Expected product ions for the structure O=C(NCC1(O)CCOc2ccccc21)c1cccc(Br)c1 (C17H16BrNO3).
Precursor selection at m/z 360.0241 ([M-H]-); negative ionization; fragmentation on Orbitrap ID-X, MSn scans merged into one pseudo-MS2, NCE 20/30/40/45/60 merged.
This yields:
Intense, > 30 %:
71.0138 78.9185 147.0449 331.9920 360.0230
Moderate, 5–30 %:
41.9982 93.0344 197.9554
